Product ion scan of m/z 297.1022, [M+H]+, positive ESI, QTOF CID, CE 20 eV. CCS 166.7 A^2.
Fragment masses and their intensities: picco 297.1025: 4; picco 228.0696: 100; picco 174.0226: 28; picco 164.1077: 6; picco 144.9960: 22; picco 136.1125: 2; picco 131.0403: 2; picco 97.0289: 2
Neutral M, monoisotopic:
296.0943
What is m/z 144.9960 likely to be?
C5H5O3S+
Going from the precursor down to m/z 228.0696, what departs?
C2H3N3
Formula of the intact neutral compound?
C12H16N4O3S
Key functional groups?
sulfonamide; piperidine; furan
Can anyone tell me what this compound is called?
1-[(5-methylfuran-2-yl)sulfonyl]-3-(1H-1,2,3-triazol-1-yl)piperidine
Predicted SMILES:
Cc1ccc(S(=O)(=O)N2CCCC(n3ccnn3)C2)o1
